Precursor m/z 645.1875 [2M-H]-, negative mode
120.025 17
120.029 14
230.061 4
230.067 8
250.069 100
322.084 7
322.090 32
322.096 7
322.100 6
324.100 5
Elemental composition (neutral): C16H15F2NO4
Major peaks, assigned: 322.090 C16H14F2NO4-; 250.069 C13H10F2NO2-; 120.025 C7H3FN-
Annotated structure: Fc1cccc(CN(CCC(=O)O)C(=O)c2ccoc2C)c1F
Instrument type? Bruker timsTOF Pro 2
Energy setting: 40 eV
CCS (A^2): 241.8
